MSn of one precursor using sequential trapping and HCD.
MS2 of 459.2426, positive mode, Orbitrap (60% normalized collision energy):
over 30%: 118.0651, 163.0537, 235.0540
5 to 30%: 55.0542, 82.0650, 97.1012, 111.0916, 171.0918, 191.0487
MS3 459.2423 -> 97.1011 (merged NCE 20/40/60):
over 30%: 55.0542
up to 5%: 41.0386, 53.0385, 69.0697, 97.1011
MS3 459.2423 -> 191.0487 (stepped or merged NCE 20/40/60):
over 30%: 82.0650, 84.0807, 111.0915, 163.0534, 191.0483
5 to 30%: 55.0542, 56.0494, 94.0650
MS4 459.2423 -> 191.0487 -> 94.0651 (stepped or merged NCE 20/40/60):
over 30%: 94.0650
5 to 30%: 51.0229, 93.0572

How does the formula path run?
C24H35N4O3S+ -(C17H22N4O3S)-> C7H13+
C24H35N4O3S+ -(C18H24N2)-> C6H11N2O3S+ -(H3NO3S)-> C6H8N+
1. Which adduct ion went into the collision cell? [M+H]+
2. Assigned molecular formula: C24H34N4O3S
3. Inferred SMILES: Cc1nn(-c2ccccc2)c(C)c1S(=O)(=O)N1CCC(C(=O)NC2CCCCCC2)CC1
